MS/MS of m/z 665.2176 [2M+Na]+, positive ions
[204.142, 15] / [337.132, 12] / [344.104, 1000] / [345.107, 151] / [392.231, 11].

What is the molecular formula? C15H19N3O3S. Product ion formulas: 344.104 C15H19N3NaO3S+. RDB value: 8. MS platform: Bruker timsTOF Pro 2. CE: 20/40/60 eV combined. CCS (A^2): 250.5.
